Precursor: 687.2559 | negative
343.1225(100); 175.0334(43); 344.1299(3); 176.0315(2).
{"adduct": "[2M-H]-", "neutral_mass": "344.1307", "formula": "C17H20N4O2S", "precursor_ion": "C34H39N8O4S2-", "instrument": "Bruker timsTOF Pro 2", "collision_energy": "20/40/60 eV combined", "ccs": "258.7"}
